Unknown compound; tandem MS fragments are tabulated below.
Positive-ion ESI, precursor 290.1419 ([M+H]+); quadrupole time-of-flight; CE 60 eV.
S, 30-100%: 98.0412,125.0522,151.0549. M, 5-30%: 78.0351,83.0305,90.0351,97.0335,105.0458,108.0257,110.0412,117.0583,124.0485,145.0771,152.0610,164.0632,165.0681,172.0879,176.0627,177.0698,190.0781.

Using [M+H]+, the arithmetic 290.1419 - 1.0073 gives 289.1346 Da for M.
Within 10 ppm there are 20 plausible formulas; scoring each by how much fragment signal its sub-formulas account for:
C11H17F2N5O2 -1.4 ppm, 79%
C14H16FN5O +2.5 ppm, 89%
C11H20FN5OS -9.1 ppm, 83%
Highest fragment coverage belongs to C14H16FN5O, which deviates by +2.5 ppm and has RDBE 9.
Main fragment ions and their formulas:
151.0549 C9H8FO+, loss of C5H9N5
110.0412 C6H5FN+, loss of C8H12N4O
108.0257 C6H3FN+, loss of C8H14N4O
Substructure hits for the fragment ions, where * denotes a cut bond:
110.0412 *Nc1cc(*)ccc1F
108.0257 *Nc1cc(*)ccc1F
Structure: CC(C)C(=O)Nc1cc(-n2nnnc2C2CC2)ccc1F (C14H16FN5O).
